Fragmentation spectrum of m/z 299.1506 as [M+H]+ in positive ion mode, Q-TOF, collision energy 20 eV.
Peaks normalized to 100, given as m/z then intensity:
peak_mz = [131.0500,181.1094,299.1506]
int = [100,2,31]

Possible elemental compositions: C16H18N4O2 (+1.2 ppm), C11H19ClN8 (+4.0 ppm), C11H18F4N4O (+5.5 ppm), C9H23FN6S2 (+7.9 ppm); 27 CHNOPSFCl formulas within 10 ppm. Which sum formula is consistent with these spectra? C16H18N4O2. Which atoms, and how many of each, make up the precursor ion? C16H19N4O2+. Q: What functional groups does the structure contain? tertiary amine, benzene ring, morpholine, furan. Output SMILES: Cn1cnnc1C1CN(Cc2cc3ccccc3o2)CCO1. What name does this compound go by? 4-[(1-benzofuran-2-yl)methyl]-2-(4-methyl-4H-1,2,4-triazol-3-yl)morpholine.
